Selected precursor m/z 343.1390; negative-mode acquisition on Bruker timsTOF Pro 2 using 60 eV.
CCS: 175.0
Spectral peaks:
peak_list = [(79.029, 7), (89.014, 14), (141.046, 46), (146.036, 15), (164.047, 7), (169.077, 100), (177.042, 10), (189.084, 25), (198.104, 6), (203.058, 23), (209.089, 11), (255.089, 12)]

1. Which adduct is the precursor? [M-H]-
2. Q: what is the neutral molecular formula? C15H19F3N4O2
3. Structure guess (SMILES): Cn1c(NC2CCCCC2CC(F)(F)F)c(C#N)c(=O)n(C)c1=O
